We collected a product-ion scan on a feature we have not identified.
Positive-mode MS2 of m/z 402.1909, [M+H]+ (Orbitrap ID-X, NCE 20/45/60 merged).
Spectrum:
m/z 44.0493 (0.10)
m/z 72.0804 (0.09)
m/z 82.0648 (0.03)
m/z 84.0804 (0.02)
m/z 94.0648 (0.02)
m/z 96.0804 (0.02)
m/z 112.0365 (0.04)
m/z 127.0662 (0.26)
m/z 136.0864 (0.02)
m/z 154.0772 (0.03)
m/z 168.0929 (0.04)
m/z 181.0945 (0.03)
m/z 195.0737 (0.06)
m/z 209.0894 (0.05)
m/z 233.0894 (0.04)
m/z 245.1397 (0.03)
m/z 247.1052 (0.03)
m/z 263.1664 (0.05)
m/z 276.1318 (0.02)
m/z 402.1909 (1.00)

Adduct [M+H]+ -> M = 402.1909 - 1.0073 = 401.1836 Da
Mass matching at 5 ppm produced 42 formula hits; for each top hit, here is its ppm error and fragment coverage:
C18H23F4N5O -0.6 ppm, 100%
C16H28FN7S2 +1.1 ppm, 100%
C21H22F3N5 +2.2 ppm, 100%
The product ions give C18H23F4N5O and C21H22F3N5 the same support; formula: C18H23F4N5O (-0.6 ppm, RDBE 8).
Assigned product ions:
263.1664 C14H20FN4+, loss of C4H4F3NO
209.0894 C8H12F3N2O+, loss of C10H12FN3
195.0737 C7H10F3N2O+, loss of C11H14FN3
127.0662 C6H8FN2+, loss of C12H16F3N3O
112.0365 C3H5F3N+, loss of C15H19FN4O
72.0804 C4H10N+, loss of C14H14F4N4O
44.0493 C2H6N+, loss of C16H18F4N4O
Final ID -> CCc1ncnc(N2CC3CN(C4CCN(CC(F)(F)F)C4=O)CC3C2)c1F | C18H23F4N5O
